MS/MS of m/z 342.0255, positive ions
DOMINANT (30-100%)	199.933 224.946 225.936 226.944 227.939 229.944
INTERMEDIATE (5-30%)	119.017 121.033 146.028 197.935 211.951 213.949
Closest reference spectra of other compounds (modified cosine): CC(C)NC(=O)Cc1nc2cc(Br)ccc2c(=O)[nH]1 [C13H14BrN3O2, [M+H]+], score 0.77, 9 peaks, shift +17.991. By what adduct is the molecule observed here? [M+H]+. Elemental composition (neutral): C13H13BrFN3O2. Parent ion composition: C13H14BrFN3O2+. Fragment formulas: 224.946 C8H3BrFN2+; 146.028 C8H3FN2+. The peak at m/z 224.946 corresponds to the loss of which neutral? C5H11NO2. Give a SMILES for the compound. c1(Br)cc2c(=O)[nH]c(CC(=O)NC(C)C)nc2cc1F. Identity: 2-(6-bromo-7-fluoro-4-oxo-3,4-dihydroquinazolin-2-yl)-N-(propan-2-yl)acetamide. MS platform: Bruker timsTOF Pro 2. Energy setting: 60 eV. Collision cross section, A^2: 168.4.
